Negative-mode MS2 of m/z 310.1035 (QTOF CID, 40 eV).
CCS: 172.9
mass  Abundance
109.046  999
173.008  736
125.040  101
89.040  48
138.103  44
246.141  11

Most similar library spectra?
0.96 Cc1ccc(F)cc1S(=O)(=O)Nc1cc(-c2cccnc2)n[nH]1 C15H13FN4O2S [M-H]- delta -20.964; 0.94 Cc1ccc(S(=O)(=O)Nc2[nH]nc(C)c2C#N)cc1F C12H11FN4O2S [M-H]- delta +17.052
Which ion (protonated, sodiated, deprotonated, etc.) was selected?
[M-H]-
Enter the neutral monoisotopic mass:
311.1104
Composition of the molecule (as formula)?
C14H18FN3O2S
Predicted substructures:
sulfonamide; benzene ring; pyrazole; aryl fluoride
Putative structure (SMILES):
CCCCc1cc(NS(=O)(=O)c2cc(C)cc(F)c2)[nH]n1
